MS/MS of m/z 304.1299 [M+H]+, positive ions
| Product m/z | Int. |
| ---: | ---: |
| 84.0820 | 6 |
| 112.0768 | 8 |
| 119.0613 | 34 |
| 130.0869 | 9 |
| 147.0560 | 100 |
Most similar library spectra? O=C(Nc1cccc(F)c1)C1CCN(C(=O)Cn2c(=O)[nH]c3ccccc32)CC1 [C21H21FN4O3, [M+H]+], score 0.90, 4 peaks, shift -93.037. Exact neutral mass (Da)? 303.1219. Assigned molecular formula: C15H17N3O4. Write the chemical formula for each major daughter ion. 147.0560 C8H7N2O+; 130.0869 C6H12NO2+; 119.0613 C7H7N2+; 112.0768 C6H10NO+; 84.0820 C5H10N+. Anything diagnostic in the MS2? 84.0820 = tetrahydropyridinium (piperidine type). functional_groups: carboxylic acid; amide; benzene ring; piperidine; imidazole. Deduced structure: C(=O)(Cn1c(=O)[nH]c2ccccc21)N1CCCC(C(=O)O)C1. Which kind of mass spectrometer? Bruker timsTOF Pro 2. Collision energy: 40 eV. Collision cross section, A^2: 166.5.
